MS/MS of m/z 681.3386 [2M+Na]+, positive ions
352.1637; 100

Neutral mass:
329.1739
Neutral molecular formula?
C18H23N3O3
MS2 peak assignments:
352.1637 C18H23N3NaO3+
MS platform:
Bruker timsTOF Pro 2
Which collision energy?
20 eV
Collision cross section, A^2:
263.3
